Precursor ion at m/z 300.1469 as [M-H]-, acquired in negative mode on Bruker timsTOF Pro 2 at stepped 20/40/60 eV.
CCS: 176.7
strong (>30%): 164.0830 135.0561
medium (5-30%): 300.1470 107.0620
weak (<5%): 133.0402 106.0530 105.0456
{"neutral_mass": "301.1539", "precursor_ion": "C15H18N5O2-", "fragments": "164.0830 C8H10N3O-; 135.0561 C7H7N2O-; 107.0620 C6H7N2-", "formula": "C15H19N5O2", "rdbe": "9", "groups": "amide, imidazole, pyrazole", "smiles": "Cn1nc(C(=O)NC2(c3ncc[nH]3)CCOC2)cc1C1CC1", "name": "5-cyclopropyl-N-[3-(1H-imidazol-2-yl)oxolan-3-yl]-1-methyl-1H-pyrazole-3-carboxamide"}
